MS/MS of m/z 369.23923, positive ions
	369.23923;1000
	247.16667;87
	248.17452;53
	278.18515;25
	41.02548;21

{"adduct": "[M+H]+", "formula": "C20H28N6O", "class": "Purines and purine derivatives", "groups": "alcohol; benzene ring; imidazole; pyrimidine", "name": "Aftin-4", "smiles": "CCC(CO)Nc1nc(N(C)Cc2ccccc2)c2ncn(C(C)C)c2n1", "instrument": "Orbitrap ID-X", "collision_energy": "20% (normalized)"}
